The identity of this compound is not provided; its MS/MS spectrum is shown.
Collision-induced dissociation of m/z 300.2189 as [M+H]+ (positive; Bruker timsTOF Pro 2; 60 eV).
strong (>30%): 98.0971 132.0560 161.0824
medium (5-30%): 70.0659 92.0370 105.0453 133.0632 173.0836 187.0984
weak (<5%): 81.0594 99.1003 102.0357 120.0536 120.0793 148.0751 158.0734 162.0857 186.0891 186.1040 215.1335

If [M+H]+ is correct, the neutral compound is 300.2189 - 1.0073 = 299.2116 Da.
Considering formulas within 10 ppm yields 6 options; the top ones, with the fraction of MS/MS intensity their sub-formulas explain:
C14H26FN5O -1.7 ppm, 42%
C17H25N5 +2.1 ppm, 92%
C16H30ClN3 -4.0 ppm, 41%
C16H29NO4 +6.6 ppm, 50%
C14H29N5S -9.2 ppm, 37%
The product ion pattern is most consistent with C17H25N5 (mass error +2.1 ppm, RDBE 8).
Interpreting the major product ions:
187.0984 C10H11N4+, loss of C7H15N
161.0824 C8H9N4+, loss of C9H17N
132.0560 C7H6N3+, loss of C10H20N2
98.0971 C6H12N+, loss of C11H14N4
70.0659 C4H8N+, loss of C13H18N4; pyrrolinium (proline/pyrrolidine immonium)
Substructure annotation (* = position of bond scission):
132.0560 *c1nc(C)nc2[nH]ccc12
98.0971 *CN1CCCCC1
70.0659 *C1CCN(*)C1
The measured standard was 1-[(1-{2-methyl-7H-pyrrolo[2,3-d]pyrimidin-4-yl}pyrrolidin-3-yl)methyl]piperidine (C17H25N5), SMILES Cc1nc(N2CCC(CN3CCCCC3)C2)c2cc[nH]c2n1.
